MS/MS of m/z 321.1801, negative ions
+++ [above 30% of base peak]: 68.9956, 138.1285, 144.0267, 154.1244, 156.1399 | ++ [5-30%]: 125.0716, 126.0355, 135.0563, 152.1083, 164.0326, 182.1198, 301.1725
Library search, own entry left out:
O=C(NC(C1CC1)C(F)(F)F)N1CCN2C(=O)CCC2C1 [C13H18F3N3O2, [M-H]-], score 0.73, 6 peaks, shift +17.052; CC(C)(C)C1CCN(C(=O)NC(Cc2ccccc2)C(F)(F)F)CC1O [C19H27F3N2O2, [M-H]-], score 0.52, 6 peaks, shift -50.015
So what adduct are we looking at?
[M-H]-
Best-fit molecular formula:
C15H25F3N2O2
Elemental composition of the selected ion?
C15H24F3N2O2-
Key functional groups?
alcohol; urea; piperidine; trifluoromethyl
Canonical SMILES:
CC(C)(C)C1CCN(C(=O)NC(C2CC2)C(F)(F)F)CC1O
Which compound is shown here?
4-tert-butyl-N-(1-cyclopropyl-2,2,2-trifluoroethyl)-3-hydroxypiperidine-1-carboxamide
Instrument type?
Bruker timsTOF Pro 2
Collision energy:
40 eV
Collision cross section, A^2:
170.2
